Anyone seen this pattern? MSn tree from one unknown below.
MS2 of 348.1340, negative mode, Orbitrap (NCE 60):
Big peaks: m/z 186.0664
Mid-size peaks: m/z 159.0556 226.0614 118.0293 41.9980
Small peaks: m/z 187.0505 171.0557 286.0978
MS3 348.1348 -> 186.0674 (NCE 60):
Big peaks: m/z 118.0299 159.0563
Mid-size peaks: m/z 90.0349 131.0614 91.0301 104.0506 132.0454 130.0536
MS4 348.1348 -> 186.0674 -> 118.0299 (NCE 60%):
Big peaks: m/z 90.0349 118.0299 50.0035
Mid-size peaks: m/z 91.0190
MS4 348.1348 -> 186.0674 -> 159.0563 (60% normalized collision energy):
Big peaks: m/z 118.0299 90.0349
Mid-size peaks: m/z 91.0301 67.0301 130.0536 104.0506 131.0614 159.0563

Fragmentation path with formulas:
C20H18N3O3- -(C10H10O2)-> C10H8N3O- -(CHN)-> C9H7N2O-
{"adduct": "[M-H]-", "formula": "C20H19N3O3", "smiles": "COc1ccccc1CCC(=O)Nc1cnc(-c2cccc(O)c2)nc1"}
